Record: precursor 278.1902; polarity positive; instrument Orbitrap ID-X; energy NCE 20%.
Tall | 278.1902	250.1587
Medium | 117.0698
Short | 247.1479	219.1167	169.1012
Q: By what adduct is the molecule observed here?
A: [M+H]+
Q: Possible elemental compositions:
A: C20H23N (-0.5 ppm), C10H21F2N7 (+1.0 ppm), C12H27N3O2S (+1.9 ppm); 4 CHNOPSFCl formulas within 5 ppm
Q: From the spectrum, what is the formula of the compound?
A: C20H23N
Q: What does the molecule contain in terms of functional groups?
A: secondary amine; benzene ring
Q: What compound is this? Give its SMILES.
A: CNCCCC12CCC(c3ccccc31)c1ccccc12
Q: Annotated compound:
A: maprotiline
